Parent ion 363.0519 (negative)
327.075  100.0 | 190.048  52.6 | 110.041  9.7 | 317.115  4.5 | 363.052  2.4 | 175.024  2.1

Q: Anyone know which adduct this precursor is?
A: [M+Cl]-
Q: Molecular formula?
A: C15H12F4N2O2
Q: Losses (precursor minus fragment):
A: ClH (hydrogen chloride) to 327.075
Q: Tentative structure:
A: COc1ccc(C(F)(F)F)cc1NC(=O)Nc1ccccc1F
Q: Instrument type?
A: Orbitrap ID-X
Q: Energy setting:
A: NCE 15%
